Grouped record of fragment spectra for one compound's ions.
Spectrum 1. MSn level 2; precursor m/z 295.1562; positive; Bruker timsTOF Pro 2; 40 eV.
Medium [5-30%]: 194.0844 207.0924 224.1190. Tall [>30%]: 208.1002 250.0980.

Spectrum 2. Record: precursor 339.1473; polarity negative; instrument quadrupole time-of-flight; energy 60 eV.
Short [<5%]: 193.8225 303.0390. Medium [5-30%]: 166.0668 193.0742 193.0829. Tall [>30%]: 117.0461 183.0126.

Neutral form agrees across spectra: 294.1489 from 295.1562 as [M+H]+, 294.1491 from 339.1473 as [M+HCOO]-.
Q: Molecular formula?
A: C17H18N4O
Q: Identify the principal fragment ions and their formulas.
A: from the [M+H]+ precursor, 250.0980 C15H12N3O+; 224.1190 C14H14N3+; 208.1002 C14H12N2+; 207.0924 C14H11N2+; 194.0844 C13H10N2+
Q: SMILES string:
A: CCNC(=O)NCc1ccc(-n2cnc3ccccc32)cc1
